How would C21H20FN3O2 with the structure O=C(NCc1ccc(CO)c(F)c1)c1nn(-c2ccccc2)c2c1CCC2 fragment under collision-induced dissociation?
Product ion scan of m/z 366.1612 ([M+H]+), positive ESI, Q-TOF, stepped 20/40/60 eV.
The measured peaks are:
abundant (> 30 %)	211.0878
less abundant (5–30 %)	366.1617 [C21H21FN3O2+],139.0565 [C8H8FO+],111.0615 [C7H8F+],117.0583,109.0457 [C7H6F+]
low abundance (≤ 5 %)	323.1565,91.0554,138.0722 [C8H9FN+],155.0615,226.0984,228.1141,183.0923,143.0718,77.0398,229.1009
CCS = 196.7
